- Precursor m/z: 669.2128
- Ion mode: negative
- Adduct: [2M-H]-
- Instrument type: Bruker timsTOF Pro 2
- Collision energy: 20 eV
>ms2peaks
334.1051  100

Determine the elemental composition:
C16H18FN3O2S
Calculate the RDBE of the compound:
9
